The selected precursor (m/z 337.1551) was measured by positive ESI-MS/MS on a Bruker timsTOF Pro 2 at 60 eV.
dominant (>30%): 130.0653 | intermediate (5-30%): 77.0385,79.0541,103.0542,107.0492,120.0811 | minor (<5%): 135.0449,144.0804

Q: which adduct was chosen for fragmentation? [M+H]+. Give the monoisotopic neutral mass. 336.1474. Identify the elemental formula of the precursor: C20H21N2O3+. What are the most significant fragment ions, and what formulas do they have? 130.0653 C9H8N+; 107.0492 C7H7O+; 103.0542 C8H7+; 79.0541 C6H7+; 77.0385 C6H5+. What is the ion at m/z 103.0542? C8H7+. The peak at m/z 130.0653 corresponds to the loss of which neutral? C11H13NO3. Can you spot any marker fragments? 77.0385 = phenyl. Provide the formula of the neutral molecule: C20H20N2O3. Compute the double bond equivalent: 12. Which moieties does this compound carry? carboxylic acid, amide, benzene ring, indole. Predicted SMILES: CN(C(=O)CCc1ccc2[nH]ccc2c1)C(C(=O)O)c1ccccc1.
